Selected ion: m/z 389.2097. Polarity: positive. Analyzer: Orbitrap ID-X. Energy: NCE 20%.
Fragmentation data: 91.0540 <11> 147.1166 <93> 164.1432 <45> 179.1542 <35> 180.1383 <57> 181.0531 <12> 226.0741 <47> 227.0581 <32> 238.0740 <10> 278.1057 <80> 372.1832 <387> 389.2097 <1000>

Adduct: [M+H]+
Formula: C21H29ClN4O
Rdbe: 9
Name: 1'-[5-chloro-6-(pyrrolidin-1-yl)pyridine-2-carbonyl]-8-azaspiro[bicyclo[3.2.1]octane-3,2'-piperidine]
Smiles: C1CCN(c2nc(C(=O)N3CCCCC34CC3CCC(C4)N3)ccc2Cl)C1
